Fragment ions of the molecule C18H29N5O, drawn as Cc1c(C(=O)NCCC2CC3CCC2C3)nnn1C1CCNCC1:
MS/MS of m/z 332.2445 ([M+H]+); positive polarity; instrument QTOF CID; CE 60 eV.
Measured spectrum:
over 30% at m/z 84.081 [C5H10N+], 82.065 [C5H8N+], 108.081 [C7H10N+], 136.076 [C8H10NO+], 95.085 [C7H11+], 81.070 [C6H9+].
5 to 30% at m/z 80.049 [C5H6N+], 93.058, 67.054 [C5H7+], 100.076 [C5H10NO+], 79.054 [C6H7+], 94.064.
